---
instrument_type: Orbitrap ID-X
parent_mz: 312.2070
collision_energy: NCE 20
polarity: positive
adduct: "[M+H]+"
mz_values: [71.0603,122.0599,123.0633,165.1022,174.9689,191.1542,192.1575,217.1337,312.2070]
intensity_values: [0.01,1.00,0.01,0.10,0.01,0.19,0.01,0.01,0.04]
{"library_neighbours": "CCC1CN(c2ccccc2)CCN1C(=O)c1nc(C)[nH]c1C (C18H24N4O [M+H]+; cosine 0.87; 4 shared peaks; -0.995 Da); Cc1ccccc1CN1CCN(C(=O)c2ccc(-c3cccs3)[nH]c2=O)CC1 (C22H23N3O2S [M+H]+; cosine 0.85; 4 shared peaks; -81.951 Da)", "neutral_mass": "311.1998", "candidate_formulas": "C19H25N3O (-0.1 ppm), C11H27ClFN7 (-1.0 ppm), C11H29N5O3S (+2.0 ppm), C16H26FN3O2 (-3.8 ppm), C12H22FN9 (+4.8 ppm); 7 CHNOPSFCl formulas within 5 ppm", "formula": "C19H25N3O", "smiles": "CCc1ccc(C2CN(C(=O)c3cc(C)[nH]c3C)CCN2)cc1"}
